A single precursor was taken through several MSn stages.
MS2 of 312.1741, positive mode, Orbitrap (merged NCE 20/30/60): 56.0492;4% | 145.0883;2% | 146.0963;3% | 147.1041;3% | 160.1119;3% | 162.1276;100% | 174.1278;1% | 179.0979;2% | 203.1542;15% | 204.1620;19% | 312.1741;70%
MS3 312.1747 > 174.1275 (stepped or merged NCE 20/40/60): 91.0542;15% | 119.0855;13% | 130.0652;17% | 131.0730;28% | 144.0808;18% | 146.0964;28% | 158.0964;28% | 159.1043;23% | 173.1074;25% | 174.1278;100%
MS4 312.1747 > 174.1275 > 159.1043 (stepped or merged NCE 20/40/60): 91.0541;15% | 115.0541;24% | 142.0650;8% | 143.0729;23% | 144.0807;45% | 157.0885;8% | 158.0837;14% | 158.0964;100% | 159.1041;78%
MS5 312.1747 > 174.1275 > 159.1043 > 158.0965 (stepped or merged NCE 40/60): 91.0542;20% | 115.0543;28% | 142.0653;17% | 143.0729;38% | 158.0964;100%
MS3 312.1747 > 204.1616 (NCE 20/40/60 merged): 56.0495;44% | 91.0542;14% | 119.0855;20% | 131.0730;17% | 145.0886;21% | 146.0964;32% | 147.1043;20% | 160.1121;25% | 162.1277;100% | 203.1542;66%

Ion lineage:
C15H26N3O2S+ -(C3H10N2O2S)-> C12H16N+ -(CH3)-> C11H13N+ -(H)-> C11H12N+
C15H26N3O2S+ -(C2H6NO2S)-> C13H20N2+
1. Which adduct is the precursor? [M+H]+
2. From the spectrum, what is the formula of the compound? C15H25N3O2S
3. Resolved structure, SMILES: c1(C)cc(C)c(N2CCN(S(=O)(=O)N(C)C)CC2)c(C)c1
4. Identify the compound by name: 4-mesityl-N,N-dimethyl-1-piperazinesulfonamide
